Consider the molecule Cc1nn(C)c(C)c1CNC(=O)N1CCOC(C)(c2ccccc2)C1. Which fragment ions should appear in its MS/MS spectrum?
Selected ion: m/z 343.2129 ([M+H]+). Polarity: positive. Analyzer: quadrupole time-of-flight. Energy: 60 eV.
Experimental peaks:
82.0658: 3, 109.0765: 17, 111.0922: 28, 123.0921: 100, 166.0983: 36
Collision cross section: 177.6
